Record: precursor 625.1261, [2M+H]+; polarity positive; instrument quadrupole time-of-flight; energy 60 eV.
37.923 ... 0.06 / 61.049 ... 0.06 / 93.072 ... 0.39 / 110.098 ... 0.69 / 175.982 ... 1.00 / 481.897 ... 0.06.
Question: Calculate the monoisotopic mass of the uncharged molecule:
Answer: 312.0586
Question: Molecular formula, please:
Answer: C12H17BrN4O
Question: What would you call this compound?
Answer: rac-(1R,5R,6S)-6-amino-N-[(4-bromo-1H-pyrazol-5-yl)methyl]bicyclo[3.2.0]heptane-3-carboxamide
Question: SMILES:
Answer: NC1CC2CC(C(=O)NCc3[nH]ncc3Br)CC12
